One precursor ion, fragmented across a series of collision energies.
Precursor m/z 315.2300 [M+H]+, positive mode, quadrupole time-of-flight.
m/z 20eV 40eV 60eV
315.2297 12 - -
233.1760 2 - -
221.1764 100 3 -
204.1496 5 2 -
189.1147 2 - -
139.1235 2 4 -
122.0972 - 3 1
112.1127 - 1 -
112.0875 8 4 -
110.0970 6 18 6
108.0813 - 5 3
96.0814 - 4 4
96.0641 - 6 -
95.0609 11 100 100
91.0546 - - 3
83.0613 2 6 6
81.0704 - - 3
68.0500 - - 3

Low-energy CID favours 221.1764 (C12H21N4+), whereas high-energy CID favours 95.0609 (C5H7N2+).
Fragment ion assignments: 221.1764 C12H21N4+, 110.0970 C7H12N+, 95.0609 C5H7N2+
Empirical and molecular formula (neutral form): C17H26N6
Write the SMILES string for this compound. Cc1n[nH]cc1CN(Cc1nccn1C)C1CC12CCNCC2
